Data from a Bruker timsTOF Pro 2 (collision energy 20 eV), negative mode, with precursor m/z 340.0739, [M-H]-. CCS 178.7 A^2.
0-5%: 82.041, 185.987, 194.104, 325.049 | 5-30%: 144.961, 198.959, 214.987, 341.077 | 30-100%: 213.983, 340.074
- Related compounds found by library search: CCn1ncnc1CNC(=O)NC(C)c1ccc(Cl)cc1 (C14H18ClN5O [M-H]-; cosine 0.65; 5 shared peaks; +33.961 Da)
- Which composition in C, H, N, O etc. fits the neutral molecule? C14H17Cl2N5O
- What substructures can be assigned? urea; benzene ring; aryl chloride
- Resolved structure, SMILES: CN(Cc1ncnn1C)C(=O)NC(C)c1ccc(Cl)c(Cl)c1
- What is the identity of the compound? 1-[1-(3,4-dichlorophenyl)ethyl]-3-methyl-3-[(1-methyl-1H-1,2,4-triazol-5-yl)methyl]urea
